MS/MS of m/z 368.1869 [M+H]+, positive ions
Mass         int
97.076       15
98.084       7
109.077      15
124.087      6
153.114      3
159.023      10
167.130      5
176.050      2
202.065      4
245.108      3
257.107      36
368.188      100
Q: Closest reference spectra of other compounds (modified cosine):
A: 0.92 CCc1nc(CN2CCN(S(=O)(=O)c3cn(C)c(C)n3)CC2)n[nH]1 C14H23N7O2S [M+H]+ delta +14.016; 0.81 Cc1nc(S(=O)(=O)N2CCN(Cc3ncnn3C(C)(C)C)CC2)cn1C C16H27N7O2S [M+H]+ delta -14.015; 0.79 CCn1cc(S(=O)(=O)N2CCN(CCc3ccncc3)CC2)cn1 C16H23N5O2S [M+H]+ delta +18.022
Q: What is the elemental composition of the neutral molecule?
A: C15H25N7O2S
Q: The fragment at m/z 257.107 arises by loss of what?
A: C5H9N3
Q: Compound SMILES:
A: Cc1nc(S(=O)(=O)N2CCN(Cc3n[nH]c(C(C)C)n3)CC2)cn1C
Q: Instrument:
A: Bruker timsTOF Pro 2
Q: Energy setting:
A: stepped 20/40/60 eV
Q: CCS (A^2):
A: 185.8
